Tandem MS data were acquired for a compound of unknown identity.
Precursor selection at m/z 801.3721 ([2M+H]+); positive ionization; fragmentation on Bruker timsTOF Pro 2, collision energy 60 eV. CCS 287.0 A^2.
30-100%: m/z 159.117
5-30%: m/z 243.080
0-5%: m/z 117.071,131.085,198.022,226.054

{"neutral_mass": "400.1821", "fragments": "243.080 C10H15N2O3S+, 159.117 C12H15+, 117.071 C9H9+", "formula": "C22H28N2O3S", "groups": "amide; sulfonamide; benzene ring", "smiles": "Cc1ccc(S(=O)(=O)N(C)C)cc1C(=O)NC(C)c1ccc2c(c1)CCCC2"}
